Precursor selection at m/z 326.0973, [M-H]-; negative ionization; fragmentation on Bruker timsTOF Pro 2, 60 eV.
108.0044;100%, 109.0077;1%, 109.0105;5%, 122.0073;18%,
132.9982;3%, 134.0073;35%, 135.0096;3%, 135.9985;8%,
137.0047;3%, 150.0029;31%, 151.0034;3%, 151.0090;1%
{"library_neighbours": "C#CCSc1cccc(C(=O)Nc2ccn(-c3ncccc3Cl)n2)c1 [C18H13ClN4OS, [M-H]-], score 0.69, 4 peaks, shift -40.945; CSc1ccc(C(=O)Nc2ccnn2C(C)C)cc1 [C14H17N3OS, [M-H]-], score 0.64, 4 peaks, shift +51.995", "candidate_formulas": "C17H17N3O2S (+1.3 ppm), C15H19FNO4P (+3.1 ppm), C9H22ClN7S2 (-6.4 ppm), C12H23FNO4PS (-7.2 ppm), C11H22ClN3O4S (+8.0 ppm); 56 CHNOPSFCl formulas within 10 ppm", "formula": "C17H17N3O2S", "smiles": "CCONC(=O)c1ccc(SCc2cn3ccccc3n2)cc1"}
